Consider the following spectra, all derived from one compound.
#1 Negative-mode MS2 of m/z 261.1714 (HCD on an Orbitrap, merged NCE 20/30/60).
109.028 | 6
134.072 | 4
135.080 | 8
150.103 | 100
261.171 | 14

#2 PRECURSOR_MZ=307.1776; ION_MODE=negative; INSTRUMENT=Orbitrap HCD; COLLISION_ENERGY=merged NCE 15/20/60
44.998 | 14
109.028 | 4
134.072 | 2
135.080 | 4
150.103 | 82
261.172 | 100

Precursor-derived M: 262.1787 from 261.1714 as [M-H]-, 262.1794 from 307.1776 as [M+HCOO]-.
Question: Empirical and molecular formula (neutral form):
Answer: C14H22N4O
Question: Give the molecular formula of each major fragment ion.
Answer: from the [M-H]- precursor, 150.103 C8H12N3-, 135.080 C7H9N3-, 134.072 C7H8N3-
Question: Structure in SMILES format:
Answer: CC1CC(NC(=O)Nc2cnc(C(C)(C)C)nc2)C1
